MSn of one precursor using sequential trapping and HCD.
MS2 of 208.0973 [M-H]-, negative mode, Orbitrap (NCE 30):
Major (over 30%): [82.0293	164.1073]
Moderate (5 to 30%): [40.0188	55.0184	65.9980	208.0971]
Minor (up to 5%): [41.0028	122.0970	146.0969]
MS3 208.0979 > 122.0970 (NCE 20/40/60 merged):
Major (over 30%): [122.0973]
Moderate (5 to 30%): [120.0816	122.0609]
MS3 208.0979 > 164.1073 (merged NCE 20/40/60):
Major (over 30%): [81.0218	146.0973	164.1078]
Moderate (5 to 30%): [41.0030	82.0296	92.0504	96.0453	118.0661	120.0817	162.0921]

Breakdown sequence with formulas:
C11H14NO3- -(C3H2O3)-> C8H12N-
C11H14NO3- -(CO2)-> C10H14NO-
Which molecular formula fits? C11H15NO3
Identify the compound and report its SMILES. Cc1onc(C2CCCCC2)c1C(=O)O
